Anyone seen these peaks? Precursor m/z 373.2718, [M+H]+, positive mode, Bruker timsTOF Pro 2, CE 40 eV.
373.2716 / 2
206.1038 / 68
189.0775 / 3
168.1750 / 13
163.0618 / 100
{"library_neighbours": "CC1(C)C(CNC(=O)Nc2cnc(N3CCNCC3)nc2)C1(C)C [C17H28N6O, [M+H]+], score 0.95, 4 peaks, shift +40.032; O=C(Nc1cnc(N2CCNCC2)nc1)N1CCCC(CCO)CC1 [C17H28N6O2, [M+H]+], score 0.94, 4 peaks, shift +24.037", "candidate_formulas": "C20H32N6O (+2.1 ppm), C19H37ClN4O (-2.9 ppm), C24H36O3 (-5.2 ppm), C17H36N6OS (-7.0 ppm), C21H37FO4 (-8.2 ppm); 19 CHNOPSFCl formulas within 10 ppm", "formula": "C20H32N6O", "rdbe": "8", "smiles": "CC(C)C1N(C(=O)Nc2cnc(N3CCNCC3)nc2)CC12CCCCC2"}
